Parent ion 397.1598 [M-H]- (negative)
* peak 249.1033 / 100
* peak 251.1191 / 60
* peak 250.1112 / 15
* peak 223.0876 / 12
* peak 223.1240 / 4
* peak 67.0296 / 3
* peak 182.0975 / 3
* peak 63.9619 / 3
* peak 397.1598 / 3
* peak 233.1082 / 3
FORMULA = C22H26N2O3S
PRECURSOR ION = C22H25N2O3S-
SMILES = O=C(c1ccccc1)N1CCCc2ccc(NS(=O)(=O)C3CCCCC3)cc21
INSTRUMENT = Orbitrap ID-X
COLLISION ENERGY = NCE 60
